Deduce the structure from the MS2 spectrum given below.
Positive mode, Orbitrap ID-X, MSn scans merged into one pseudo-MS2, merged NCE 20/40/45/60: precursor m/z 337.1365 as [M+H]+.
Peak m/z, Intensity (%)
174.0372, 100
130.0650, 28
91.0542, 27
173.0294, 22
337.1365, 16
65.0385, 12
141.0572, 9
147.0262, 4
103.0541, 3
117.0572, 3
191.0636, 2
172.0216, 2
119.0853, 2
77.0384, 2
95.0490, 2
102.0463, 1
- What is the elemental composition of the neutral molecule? C20H20N2OS
- Translate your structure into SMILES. CCC(C(=O)NCc1cccnc1-c1ccsc1)c1ccccc1
